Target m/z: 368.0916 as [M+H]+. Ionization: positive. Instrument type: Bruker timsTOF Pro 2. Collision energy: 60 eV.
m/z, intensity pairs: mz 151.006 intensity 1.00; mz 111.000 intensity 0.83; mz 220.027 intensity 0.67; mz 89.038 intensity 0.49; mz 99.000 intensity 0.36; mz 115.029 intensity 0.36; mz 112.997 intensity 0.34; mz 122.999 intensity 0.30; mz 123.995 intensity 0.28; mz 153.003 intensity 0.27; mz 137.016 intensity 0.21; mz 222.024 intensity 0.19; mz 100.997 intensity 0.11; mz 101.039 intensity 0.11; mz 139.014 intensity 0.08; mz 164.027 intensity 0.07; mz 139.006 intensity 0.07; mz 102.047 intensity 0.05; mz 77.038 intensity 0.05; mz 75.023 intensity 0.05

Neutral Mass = 367.0836
Formula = C18H14ClN5O2
Fragments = 220.027 C10H7ClN3O+; 111.000 C6H4Cl+; 89.038 C7H5+
Diagnostic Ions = 77.038 = phenyl
Rdbe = 14
Smiles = Cc1nn(-c2cccc(Cl)c2)nc1C(=O)Nc1cccc2c1C(=O)NC2
